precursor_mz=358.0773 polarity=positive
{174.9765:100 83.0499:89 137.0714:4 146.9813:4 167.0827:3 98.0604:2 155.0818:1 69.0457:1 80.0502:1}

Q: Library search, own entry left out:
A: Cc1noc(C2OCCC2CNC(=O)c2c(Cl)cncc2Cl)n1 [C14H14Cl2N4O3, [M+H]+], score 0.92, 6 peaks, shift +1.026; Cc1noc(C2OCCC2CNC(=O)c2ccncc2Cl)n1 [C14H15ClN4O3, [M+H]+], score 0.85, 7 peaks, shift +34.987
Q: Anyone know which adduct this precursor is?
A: [M+H]+
Q: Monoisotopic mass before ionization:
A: 357.0692
Q: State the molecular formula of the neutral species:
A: C15H14ClF2N3O3
Q: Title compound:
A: 4-chloro-2,5-difluoro-N-{[(2S,3S)-2-(3-methyl-1,2,4-oxadiazol-5-yl)oxolan-3-yl]methyl}benzamide
Q: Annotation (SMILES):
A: Cc1noc(C2OCCC2CNC(=O)c2cc(F)c(Cl)cc2F)n1
Q: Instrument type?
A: Bruker timsTOF Pro 2
Q: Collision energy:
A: 40 eV
Q: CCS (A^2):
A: 176.0
